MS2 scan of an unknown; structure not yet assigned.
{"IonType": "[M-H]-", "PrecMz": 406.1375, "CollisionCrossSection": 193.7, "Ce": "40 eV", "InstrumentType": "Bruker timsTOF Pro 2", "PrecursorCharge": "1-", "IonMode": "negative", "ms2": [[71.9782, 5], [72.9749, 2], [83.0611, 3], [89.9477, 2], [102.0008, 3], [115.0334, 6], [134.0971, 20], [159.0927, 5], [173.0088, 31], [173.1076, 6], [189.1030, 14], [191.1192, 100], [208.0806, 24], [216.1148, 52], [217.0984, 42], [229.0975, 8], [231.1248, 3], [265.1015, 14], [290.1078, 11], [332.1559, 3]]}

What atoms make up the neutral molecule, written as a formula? C18H25N5O2S2. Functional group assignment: amide, aniline nitrogen, thioether, benzene ring. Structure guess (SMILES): Cc1cc(C)c(NC(=O)CNC(=O)CSc2nnc(NC(C)C)s2)c(C)c1.
